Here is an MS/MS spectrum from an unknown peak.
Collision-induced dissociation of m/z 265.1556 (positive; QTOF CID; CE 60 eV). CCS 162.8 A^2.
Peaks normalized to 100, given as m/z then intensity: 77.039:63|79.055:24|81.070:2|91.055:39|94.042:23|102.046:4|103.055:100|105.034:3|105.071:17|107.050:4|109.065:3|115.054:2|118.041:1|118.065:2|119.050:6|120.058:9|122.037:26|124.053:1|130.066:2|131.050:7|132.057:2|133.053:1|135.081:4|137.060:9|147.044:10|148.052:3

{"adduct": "[M+H]+", "neutral_mass": "264.1474", "precursor_ion": "C14H21N2O3+", "fragments": "122.037 C7H6O2+, 103.055 C8H7+, 91.055 C7H7+, 79.055 C6H7+, 77.039 C6H5+", "diagnostic_ions": "91.055 = benzyl/tropylium; 77.039 = phenyl", "formula": "C14H20N2O3", "rdbe": "6", "groups": "methoxy, urea, benzene ring", "smiles": "C1Oc2c(cccc2OC)CC1NC(=O)NC(C)C"}
